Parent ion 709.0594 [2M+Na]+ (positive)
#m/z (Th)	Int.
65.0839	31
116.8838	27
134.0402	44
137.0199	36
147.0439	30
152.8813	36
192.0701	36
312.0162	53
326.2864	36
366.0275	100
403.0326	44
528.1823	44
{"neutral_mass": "343.0348", "formula": "C14H14FNO4S2", "smiles": "COC(=O)c1scc(C)c1S(=O)(=O)Nc1ccc(C)cc1F", "instrument": "Bruker timsTOF Pro 2", "collision_energy": "60 eV", "ccs": "238.3"}
